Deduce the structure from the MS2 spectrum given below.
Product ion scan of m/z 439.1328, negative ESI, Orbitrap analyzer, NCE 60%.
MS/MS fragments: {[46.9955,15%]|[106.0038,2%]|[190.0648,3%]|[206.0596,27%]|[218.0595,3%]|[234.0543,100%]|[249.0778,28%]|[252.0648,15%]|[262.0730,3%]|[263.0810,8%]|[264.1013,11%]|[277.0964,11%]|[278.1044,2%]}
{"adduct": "[M-H]-", "formula": "C23H24N2O5S", "groups": "carboxylic acid, amide, methoxy, thioether, benzene ring, pyridine", "smiles": "COc1ccc(-c2cc(C(=O)NC(CCSC)C(=O)O)c3ccccc3n2)cc1OC"}
